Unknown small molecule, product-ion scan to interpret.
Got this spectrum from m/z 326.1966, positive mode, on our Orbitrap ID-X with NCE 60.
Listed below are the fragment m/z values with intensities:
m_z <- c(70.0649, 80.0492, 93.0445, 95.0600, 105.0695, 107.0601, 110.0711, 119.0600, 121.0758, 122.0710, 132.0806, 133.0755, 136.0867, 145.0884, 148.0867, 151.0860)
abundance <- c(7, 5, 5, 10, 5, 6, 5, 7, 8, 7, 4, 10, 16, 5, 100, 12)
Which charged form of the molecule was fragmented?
[M+H]+
Mass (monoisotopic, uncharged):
325.1903
What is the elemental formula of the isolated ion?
C18H24N5O+
Major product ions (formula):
148.0867 C8H10N3+; 136.0867 C7H10N3+; 133.0755 C8H9N2+; 122.0710 C6H8N3+; 121.0758 C7H9N2+; 119.0600 C7H7N2+; 95.0600 C5H7N2+; 70.0649 C4H8N+
m/z 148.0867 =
C8H10N3+
Formula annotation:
C18H23N5O
Structure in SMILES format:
n1nc(C)ccc1N1CC(N(C)C(=O)Nc2cc(C)cc(C)c2)C1
